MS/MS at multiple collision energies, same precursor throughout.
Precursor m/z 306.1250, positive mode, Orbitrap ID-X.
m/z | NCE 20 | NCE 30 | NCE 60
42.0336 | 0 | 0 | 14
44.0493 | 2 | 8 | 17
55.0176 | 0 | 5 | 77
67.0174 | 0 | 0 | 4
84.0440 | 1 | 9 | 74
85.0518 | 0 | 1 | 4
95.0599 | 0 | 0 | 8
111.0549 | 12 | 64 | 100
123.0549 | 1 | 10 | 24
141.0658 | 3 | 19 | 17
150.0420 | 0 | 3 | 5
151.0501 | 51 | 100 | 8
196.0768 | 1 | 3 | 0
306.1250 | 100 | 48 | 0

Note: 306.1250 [C15H17FN3O3+] is the top peak at low CE, replaced by 111.0549 [C5H7N2O+] once the energy is high.
1. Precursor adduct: [M+H]+
2. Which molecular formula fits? C15H16FN3O3
3. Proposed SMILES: Cc1cc(=O)n(CC(=O)NCCOc2ccc(F)cc2)cn1
